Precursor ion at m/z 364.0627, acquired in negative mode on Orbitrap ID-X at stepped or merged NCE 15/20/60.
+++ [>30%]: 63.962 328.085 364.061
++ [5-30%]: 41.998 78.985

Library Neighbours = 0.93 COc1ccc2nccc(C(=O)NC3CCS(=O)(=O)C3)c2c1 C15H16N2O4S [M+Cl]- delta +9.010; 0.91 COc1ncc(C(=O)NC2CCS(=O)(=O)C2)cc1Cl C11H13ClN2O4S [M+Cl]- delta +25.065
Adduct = [M+Cl]-
Formula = C14H19NO6S
Diagnostic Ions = 41.998 = cyanate
Smiles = COc1cc(C(=O)NC2CCS(=O)(=O)C2)cc(OC)c1OC
